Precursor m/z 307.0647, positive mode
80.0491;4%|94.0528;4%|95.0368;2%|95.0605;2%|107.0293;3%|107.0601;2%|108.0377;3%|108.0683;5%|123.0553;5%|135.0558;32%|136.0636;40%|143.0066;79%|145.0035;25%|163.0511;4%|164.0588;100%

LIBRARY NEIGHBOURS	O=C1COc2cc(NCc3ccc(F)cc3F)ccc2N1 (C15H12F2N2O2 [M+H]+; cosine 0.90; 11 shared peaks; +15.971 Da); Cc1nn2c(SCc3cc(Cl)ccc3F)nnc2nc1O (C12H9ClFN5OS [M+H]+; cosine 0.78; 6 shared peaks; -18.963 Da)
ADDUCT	[M+H]+
NEUTRAL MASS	306.0571
FORMULA	C15H12ClFN2O2
PRECURSOR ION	C15H13ClFN2O2+
GROUPS	lactam; aniline nitrogen; benzene ring; aryl fluoride; aryl chloride
SMILES	O=C1COc2cc(NCc3ccc(F)c(Cl)c3)ccc2N1
INSTRUMENT	Bruker timsTOF Pro 2
COLLISION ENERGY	40 eV
CCS	172.1
